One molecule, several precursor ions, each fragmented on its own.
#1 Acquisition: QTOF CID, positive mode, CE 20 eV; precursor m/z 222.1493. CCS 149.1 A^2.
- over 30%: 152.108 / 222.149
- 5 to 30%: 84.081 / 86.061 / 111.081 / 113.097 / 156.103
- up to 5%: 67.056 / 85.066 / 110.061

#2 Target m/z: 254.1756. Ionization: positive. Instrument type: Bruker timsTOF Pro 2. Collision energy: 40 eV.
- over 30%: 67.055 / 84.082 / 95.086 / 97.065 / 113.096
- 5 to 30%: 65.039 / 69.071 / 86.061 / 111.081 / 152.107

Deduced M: 253.1682 from 222.1493 as [M+H-CH3OH]+, 253.1683 from 254.1756 as [M+H]+.
{"formula": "C14H23NO3", "fragments": "from the [M+H]+ precursor, 113.096 C7H13O+; 97.065 C6H9O+; 95.086 C7H11+; 84.082 C5H10N+; 67.055 C5H7+", "smiles": "C=C(C)C1OCCC1C(=O)NC1CCCC1OC", "name": "(2S,3R)-N-(2-methoxycyclopentyl)-2-(prop-1-en-2-yl)oxolane-3-carboxamide"}
